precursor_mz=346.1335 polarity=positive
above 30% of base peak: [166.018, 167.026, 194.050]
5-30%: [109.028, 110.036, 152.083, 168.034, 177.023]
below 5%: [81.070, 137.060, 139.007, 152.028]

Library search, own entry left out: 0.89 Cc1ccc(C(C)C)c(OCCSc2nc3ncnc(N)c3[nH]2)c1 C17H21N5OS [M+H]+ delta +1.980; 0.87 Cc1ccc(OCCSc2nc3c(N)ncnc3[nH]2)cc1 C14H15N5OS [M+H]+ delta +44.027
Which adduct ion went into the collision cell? [M+H]+
So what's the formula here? C16H19N5O2S
Key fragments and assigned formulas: 194.050 C7H8N5S+, 168.034 C5H6N5S+, 167.026 C5H5N5S+, 166.018 C5H4N5S+, 109.028 C6H5O2+
Calculate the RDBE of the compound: 10
Please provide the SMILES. CCCOc1ccc(OCCSc2nc3ncnc(N)c3[nH]2)cc1
Instrument: Orbitrap ID-X
CE: 45% (normalized)
